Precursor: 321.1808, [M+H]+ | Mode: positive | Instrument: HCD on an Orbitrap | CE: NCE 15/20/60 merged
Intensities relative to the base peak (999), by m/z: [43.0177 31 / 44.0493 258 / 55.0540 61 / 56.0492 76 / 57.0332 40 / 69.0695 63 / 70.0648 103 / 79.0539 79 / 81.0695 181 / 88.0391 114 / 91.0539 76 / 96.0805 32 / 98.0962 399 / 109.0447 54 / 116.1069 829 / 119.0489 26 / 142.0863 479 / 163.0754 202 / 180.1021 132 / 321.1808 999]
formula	C17H24N2O4
diagnostic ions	91.0539 = benzyl/tropylium
groups	alcohol, urea, benzene ring, piperidine
smiles	O=C(NCCc1ccc2c(c1)OCCO2)N1CCCC(CO)C1
